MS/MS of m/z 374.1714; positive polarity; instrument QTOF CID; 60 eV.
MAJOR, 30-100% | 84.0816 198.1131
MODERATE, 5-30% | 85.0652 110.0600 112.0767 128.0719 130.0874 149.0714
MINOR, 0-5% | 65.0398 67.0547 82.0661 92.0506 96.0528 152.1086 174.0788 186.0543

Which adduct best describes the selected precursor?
[M+H]+
Predicted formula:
C19H23N3O5
Structure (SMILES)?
COc1ccc(-c2noc(CCCC(=O)N3CCC(C)(C(=O)O)C3)n2)cc1
Record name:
1-{4-[3-(4-methoxyphenyl)-1,2,4-oxadiazol-5-yl]butanoyl}-3-methylpyrrolidine-3-carboxylic acid
